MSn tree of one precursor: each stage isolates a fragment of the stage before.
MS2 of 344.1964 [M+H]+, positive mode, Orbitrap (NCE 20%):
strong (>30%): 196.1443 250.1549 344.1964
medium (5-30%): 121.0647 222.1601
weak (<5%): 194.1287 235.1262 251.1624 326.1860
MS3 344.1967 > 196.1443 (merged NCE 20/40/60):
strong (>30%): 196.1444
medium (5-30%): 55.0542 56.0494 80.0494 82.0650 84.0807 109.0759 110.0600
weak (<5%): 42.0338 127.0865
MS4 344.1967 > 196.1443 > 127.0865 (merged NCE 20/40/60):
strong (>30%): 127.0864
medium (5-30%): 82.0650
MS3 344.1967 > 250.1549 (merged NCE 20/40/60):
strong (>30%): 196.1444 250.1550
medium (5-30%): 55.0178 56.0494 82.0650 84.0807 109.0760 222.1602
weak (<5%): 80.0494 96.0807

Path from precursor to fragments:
C19H26N3O3+ -(C9H8O2)-> C10H18N3O+ -(C4H7N)-> C6H11N2O+
C19H26N3O3+ -(C6H6O)-> C13H20N3O2+
formula	C19H25N3O3
smiles	O(c1ccccc1)C(C)C(=O)N1CCC(c2nnc(C(C)C)o2)CC1
